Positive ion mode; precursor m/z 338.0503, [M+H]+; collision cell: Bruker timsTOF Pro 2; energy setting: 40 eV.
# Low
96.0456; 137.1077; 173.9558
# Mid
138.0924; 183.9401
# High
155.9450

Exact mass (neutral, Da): 337.0426
Composition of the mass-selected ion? C14H17BrN3O2+
Interpreted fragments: 183.9401 C6H3BrNO+; 155.9450 C5H3BrN+; 138.0924 C8H12NO+; 137.1077 C8H13N2+; 96.0456 C5H6NO+
What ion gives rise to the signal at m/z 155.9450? C5H3BrN+
Neutral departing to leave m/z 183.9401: C8H14N2O
Top-ranked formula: C14H16BrN3O2
What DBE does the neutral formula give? 8
What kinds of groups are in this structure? amide; lactam; pyridine; piperidine; aryl bromide
Predicted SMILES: CN1CC2C(CCCN2C(=O)c2ncccc2Br)C1=O
